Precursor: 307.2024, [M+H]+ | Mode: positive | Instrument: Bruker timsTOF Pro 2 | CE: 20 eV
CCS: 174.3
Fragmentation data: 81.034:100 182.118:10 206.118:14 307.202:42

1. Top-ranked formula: C17H26N2O3
2. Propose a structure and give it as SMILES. O=C(NCC1CCCO1)N(Cc1ccoc1)C1CCCCC1
